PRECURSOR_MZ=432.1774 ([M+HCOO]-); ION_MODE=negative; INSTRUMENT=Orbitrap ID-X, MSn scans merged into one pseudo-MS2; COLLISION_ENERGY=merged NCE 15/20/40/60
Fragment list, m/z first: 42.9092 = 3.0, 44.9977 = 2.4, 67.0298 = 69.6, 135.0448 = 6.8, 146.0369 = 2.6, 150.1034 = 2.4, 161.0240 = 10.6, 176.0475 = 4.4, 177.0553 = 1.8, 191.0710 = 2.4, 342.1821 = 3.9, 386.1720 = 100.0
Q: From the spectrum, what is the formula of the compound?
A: C20H25N3O5
Q: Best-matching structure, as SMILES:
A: O(C)c1cccc(CCC(=O)N2CCC(n3cc(C(=O)O)cn3)CC2)c1OC
